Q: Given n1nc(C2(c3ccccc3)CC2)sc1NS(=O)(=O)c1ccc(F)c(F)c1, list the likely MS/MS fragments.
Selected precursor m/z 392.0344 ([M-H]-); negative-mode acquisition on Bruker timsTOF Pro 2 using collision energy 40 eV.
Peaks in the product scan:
<mz_values>113.0200 153.0269 176.9828 216.9892 392.0328</mz_values>
<intensity_values>6 3 11 100 2</intensity_values>
Ion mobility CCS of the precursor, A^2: 187.1
